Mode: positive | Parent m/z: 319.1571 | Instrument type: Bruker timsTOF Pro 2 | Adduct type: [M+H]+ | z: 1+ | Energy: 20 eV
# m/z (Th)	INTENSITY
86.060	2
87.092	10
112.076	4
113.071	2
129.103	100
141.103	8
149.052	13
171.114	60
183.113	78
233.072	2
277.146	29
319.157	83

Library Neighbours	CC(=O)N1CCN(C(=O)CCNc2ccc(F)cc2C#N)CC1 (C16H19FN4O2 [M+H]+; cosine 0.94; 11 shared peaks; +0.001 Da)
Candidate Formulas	C8H21ClF2N8O (+1.0 ppm), C13H20F2N4O3 (-1.6 ppm), C16H19FN4O2 (+1.9 ppm), C8H23FN6O4S (+4.0 ppm), C11H25F2N2O4P (-6.8 ppm); 37 CHNOPSFCl formulas within 10 ppm
Formula	C16H19FN4O2
Precursor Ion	C16H20FN4O2+
Fragments	183.113 C9H15N2O2+; 171.114 C8H15N2O2+; 129.103 C6H13N2O+
Smiles	O=C(C)N1CCN(C(=O)CCNc2ccc(C#N)cc2F)CC1
Name	4-{[3-(4-acetylpiperazin-1-yl)-3-oxopropyl]amino}-3-fluorobenzonitrile
